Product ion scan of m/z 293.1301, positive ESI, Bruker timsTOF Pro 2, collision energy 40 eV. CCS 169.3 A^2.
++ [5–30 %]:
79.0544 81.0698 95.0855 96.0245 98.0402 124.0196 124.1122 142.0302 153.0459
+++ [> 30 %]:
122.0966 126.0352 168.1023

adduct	[M+H]+
formula	C15H17FN2O3
smiles	c1(F)cncc(C(=O)N2C(C(=O)O)CC3CCCCC32)c1
